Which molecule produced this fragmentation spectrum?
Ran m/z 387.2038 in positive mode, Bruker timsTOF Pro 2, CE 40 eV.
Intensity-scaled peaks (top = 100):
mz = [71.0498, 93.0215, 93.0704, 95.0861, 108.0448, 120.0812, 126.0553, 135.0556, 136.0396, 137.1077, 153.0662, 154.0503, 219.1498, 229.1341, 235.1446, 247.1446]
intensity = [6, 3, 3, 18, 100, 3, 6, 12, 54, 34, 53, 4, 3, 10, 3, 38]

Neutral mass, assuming [M+H]+: 387.2038 - 1.0073 = 386.1965 Da.
Searched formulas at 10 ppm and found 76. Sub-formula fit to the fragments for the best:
C17H27FN4O5 -0.1 ppm, 97%
C13H26N10O2S +1.1 ppm, 100%
C20H26N4O4 +2.9 ppm, 100%
C18H23FN8O -3.5 ppm, 99%
Fragment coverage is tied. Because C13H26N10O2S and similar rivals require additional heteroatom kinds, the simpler C20H26N4O4 is chosen (+2.9 ppm; RDBE 10).
Main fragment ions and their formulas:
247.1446 C14H19N2O2+, loss of C6H8N2O2
229.1341 C14H17N2O+, loss of C6H10N2O3
153.0662 C7H9N2O2+, loss of C13H18N2O2
137.1077 C8H13N2+, loss of C12H14N2O4
136.0396 C7H6NO2+, loss of C13H21N3O2
135.0556 C7H7N2O+, loss of C13H20N2O3
108.0448 C6H6NO+, loss of C14H21N3O3
95.0861 C7H11+, loss of C13H16N4O4
71.0498 C4H7O+, loss of C16H20N4O3
Give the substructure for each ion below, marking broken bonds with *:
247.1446 *C1(NC(=O)c2cc(OC)ccn2)CCCCCC1
153.0662 *NC(=O)c1cc(OC)ccn1
136.0396 *C(=O)c1cc(OC)ccn1
108.0448 *c1cc(OC)ccn1
Hence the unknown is COc1ccnc(C(=O)NC2(c3noc(C4CCCO4)n3)CCCCCC2)c1, corresponding to C20H26N4O4.
